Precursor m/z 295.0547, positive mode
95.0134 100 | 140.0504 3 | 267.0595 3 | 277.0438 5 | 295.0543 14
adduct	[M+H]+
neutral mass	294.0463
formula	C16H10N2O2S
precursor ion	C16H11N2O2S+
fragments	277.0438 C16H9N2OS+, 95.0134 C5H3O2+
smiles	c1(-c2ccccc2)cc(C#N)c(NC(=O)c2ccoc2)s1
instrument	Bruker timsTOF Pro 2
collision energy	stepped 20/40/60 eV
